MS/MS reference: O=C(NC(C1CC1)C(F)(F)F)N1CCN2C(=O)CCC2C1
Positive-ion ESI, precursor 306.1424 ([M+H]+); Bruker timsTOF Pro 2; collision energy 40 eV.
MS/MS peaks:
- ABUNDANT (30-100%): 125.0714,139.0870,141.1028,167.0818
- LESS ABUNDANT (5-30%): 96.0811,97.0767,98.0608,124.0762
CCS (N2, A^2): 170.0
